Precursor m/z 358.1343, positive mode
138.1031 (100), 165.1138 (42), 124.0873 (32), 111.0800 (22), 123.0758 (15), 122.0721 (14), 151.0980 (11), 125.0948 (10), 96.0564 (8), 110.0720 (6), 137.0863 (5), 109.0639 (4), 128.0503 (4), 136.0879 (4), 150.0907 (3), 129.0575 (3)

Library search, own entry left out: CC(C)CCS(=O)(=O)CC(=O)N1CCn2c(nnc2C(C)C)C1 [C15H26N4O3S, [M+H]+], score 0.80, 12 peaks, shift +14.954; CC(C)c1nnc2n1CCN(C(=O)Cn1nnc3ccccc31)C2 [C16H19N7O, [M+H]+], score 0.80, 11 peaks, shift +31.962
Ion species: [M+H]+
Candidate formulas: C9H21ClFN9OS (+2.2 ppm), C15H13F2N9 (+2.3 ppm), C17H19N5O2S (+3.0 ppm), C14H23ClF3N3S (+4.7 ppm), C11H24N3O8P (-8.6 ppm); 79 CHNOPSFCl formulas within 10 ppm
Deduce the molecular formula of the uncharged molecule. C17H19N5O2S
Write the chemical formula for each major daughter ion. 165.1138 C8H13N4+; 151.0980 C7H11N4+; 138.1031 C7H12N3+; 128.0503 C9H6N+; 124.0873 C6H10N3+; 122.0721 C6H8N3+; 110.0720 C5H8N3+; 96.0564 C4H6N3+
Putative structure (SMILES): CC(C)c1nnc2n1CCN(S(=O)(=O)c1cccc3cnccc13)C2
Instrument: Bruker timsTOF Pro 2
Collision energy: 60 eV
CCS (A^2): 184.5
